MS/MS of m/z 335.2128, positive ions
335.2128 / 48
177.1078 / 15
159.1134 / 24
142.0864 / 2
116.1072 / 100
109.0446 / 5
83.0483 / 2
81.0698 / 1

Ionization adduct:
[M+H]+
Write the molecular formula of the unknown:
C19H27FN2O2
Which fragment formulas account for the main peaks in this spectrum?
177.1078 C12H14F+, 159.1134 C7H15N2O2+, 116.1072 C6H14NO+, 109.0446 C7H6F+
Which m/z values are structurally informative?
109.0446 = fluorobenzyl
What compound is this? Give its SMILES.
CN(CC1CCOC1)C(=O)NC(c1ccccc1F)C1CCCC1
Record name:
1-[cyclopentyl(2-fluorophenyl)methyl]-3-methyl-3-[(oxolan-3-yl)methyl]urea
MS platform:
Bruker timsTOF Pro 2
Collision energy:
20 eV
CCS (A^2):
179.3
